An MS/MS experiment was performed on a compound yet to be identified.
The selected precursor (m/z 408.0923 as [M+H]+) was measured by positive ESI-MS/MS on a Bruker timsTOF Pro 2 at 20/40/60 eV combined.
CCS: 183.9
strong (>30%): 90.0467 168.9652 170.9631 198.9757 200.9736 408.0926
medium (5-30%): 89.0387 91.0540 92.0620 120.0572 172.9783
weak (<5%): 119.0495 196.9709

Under [M+H]+, neutral M equals 408.0923 - 1.0073 = 407.0850 Da.
Allowing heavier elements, C18H22BrN3O3 fits at +1.4 ppm (RDBE 9).
Fragment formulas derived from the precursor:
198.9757 C8H8BrO+, loss of C10H15N3O2
168.9652 C7H6Br+, loss of C11H17N3O3
120.0572 C6H6N3+, loss of C12H17BrO3
92.0620 C7H8+, loss of C11H15BrN3O3
91.0540 C7H7+, loss of C11H16BrN3O3; benzyl/tropylium
90.0467 C7H6+, loss of C11H17BrN3O3
89.0387 C7H5+, loss of C11H18BrN3O3
Substructure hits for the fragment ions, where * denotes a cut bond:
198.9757 *Cc1cc(Br)ccc1OC
168.9652 *Cc1cc(Br)ccc1*
Result: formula C18H22BrN3O3, SMILES c1(OC)ccc(Br)cc1CN(C)C(=O)c1ccc(=O)n(CCCC)n1
